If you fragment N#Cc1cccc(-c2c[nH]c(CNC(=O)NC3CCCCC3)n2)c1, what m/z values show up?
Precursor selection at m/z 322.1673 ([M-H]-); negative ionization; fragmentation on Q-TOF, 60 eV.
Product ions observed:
pk 181.0648 100
pk 197.0839 53 = C11H9N4-
pk 168.0566 34 = C10H6N3-
pk 141.0452 26 = C9H5N2-
CCS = 182.3
